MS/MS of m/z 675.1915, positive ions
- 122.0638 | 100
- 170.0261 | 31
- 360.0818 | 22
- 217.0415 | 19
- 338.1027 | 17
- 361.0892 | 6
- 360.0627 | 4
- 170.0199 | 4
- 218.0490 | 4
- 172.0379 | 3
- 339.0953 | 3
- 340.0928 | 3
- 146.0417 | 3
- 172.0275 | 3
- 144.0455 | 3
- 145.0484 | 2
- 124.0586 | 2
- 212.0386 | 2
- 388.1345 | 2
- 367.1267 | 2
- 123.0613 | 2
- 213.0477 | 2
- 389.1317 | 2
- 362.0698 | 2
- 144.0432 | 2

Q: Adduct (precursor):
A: [2M+H]+
Q: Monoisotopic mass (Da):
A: 337.0919
Q: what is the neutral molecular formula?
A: C15H19N3O2S2
Q: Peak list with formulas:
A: 122.0638 C4H12NOS+
Q: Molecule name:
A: 3-(1-methanesulfinylpropan-2-yl)-1-(4-methyl-5-phenyl-1,3-thiazol-2-yl)urea
Q: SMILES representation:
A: Cc1nc(NC(=O)NC(C)CS(C)=O)sc1-c1ccccc1
Q: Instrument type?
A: Bruker timsTOF Pro 2
Q: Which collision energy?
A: 40 eV
Q: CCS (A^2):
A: 269.4
